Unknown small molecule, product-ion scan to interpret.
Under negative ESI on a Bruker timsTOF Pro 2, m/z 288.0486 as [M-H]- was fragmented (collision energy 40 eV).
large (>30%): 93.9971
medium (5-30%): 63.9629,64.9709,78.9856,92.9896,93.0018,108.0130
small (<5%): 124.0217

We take [M-H]-, so the intact neutral weighs 288.0486 + 1.0073 = 289.0559 Da.
10 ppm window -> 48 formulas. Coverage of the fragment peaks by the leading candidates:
C10H15N3O3S2 +1.4 ppm, 100%
C15H12FNO2S -4.8 ppm, 100%
C7H13F2N3O5S +5.1 ppm, 100%
Rather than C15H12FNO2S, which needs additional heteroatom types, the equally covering C10H15N3O3S2 is selected (+1.4 ppm, RDBE 5).
Interpretation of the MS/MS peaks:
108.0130 C2H6NO2S-, loss of C8H8N2OS
93.9971 CH4NO2S-, loss of C9H10N2OS
93.0018 C2H5O2S-, loss of C8H9N3OS
92.9896 CH3NO2S-, loss of C9H11N2OS
78.9856 CH3O2S-, loss of C9H11N3OS
64.9709 HO2S-, loss of C10H13N3OS
63.9629 O2S-, loss of C10H14N3OS
Fragmentation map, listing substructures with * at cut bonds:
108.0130 *CS(=O)(=O)NC
93.9971 *S(=O)(=O)NC
93.0018 *CCS(*)(=O)=O
92.9896 *S(=O)(=O)NC
These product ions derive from CNS(=O)(=O)CCNC(=O)c1csc(C2CC2)n1, molecular formula C10H15N3O3S2.
